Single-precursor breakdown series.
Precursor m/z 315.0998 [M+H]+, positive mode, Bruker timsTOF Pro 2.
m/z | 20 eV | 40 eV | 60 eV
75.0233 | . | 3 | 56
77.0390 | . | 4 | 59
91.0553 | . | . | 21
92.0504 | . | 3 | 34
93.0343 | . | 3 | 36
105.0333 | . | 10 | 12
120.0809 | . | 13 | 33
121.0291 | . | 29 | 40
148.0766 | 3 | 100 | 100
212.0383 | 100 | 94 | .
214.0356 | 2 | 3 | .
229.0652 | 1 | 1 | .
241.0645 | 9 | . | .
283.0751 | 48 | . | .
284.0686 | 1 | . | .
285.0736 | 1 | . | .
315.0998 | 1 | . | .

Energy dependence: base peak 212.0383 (C9H10NO3S+) at low CE -> 148.0766 (C9H10NO+) at high CE.
Q: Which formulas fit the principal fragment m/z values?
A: 283.0751 C12H15N2O4S+; 212.0383 C9H10NO3S+; 148.0766 C9H10NO+; 120.0809 C8H10N+; 105.0333 C7H5O+; 92.0504 C6H6N+; 77.0390 C6H5+; 75.0233 C6H3+
Q: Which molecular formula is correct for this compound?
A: C13H18N2O5S
Q: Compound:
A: methyl 3-{[4-(ethylsulfamoyl)phenyl]formamido}propanoate
Q: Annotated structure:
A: CCNS(=O)(=O)c1ccc(C(=O)NCCC(=O)OC)cc1
